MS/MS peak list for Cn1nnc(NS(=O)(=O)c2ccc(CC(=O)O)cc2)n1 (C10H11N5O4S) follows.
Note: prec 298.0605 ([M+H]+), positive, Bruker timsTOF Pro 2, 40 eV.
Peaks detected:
strong (>30%): 77.039 [C6H5+] 79.055 [C6H7+] 89.039 [C7H5+] 91.055 [C7H7+] 117.058 139.022 [C7H7OS+] 141.001 [C6H5O2S+] 183.012 [C8H7O3S+]
medium (5-30%): 99.054 106.065 135.044 [C8H7O2+] 138.014
CCS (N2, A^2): 167.3
